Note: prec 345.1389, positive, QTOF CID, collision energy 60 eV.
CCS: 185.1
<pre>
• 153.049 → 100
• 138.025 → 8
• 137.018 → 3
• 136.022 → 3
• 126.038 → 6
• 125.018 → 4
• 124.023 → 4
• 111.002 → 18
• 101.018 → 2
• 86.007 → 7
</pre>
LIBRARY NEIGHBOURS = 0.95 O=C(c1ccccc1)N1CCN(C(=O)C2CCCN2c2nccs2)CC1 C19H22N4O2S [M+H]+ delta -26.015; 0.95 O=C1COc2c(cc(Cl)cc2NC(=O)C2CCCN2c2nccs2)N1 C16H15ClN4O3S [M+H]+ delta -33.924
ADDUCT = [M+H]+
CANDIDATE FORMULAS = C15H14F2N8 (+2.0 ppm), C17H20N4O2S (+2.7 ppm), C14H18F2N4O4 (+5.8 ppm); 73 CHNOPSFCl formulas within 10 ppm
FORMULA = C17H20N4O2S
FRAGMENTS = 153.049 C7H9N2S+; 138.025 C6H6N2S+; 136.022 C7H6NS+; 126.038 C6H8NS+; 125.018 C5H5N2S+; 124.023 C6H6NS+; 111.002 C4H3N2S+; 86.007 C3H4NS+
SMILES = CN1CCOc2ccc(NC(=O)C3CCCN3c3nccs3)cc21
NAME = N-(4-methyl-3,4-dihydro-2H-1,4-benzoxazin-6-yl)-1-(1,3-thiazol-2-yl)pyrrolidine-2-carboxamide
